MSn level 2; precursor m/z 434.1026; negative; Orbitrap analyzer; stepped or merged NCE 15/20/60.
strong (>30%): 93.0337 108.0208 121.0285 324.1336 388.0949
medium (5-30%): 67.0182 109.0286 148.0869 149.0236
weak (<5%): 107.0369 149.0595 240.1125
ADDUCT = [M+HCOO]-
NEUTRAL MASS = 389.1045
FORMULA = C18H19N3O5S
GROUPS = amide, aniline nitrogen, sulfonamide, benzene ring
SMILES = CC1Oc2ccccc2OC1C(=O)Nc1ccc2c(c1)N(C)S(=O)(=O)N2C
